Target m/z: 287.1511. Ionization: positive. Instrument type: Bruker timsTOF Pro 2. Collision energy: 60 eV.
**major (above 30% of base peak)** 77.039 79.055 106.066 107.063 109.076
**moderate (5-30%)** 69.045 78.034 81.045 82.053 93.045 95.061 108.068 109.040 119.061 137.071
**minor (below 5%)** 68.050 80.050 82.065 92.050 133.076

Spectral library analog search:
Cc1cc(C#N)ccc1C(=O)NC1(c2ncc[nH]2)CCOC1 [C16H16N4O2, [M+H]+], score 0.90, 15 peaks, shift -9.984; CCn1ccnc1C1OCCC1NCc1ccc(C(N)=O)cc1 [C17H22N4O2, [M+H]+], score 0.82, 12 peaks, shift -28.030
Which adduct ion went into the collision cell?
[M+H]+
Q: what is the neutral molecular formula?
C15H18N4O2
Which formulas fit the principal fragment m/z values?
109.076 C6H9N2+, 106.066 C7H8N+, 77.039 C6H5+
Which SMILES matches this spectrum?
Cc1ccc(C(=O)NC2(c3ncc[nH]3)CCOC2)nc1C
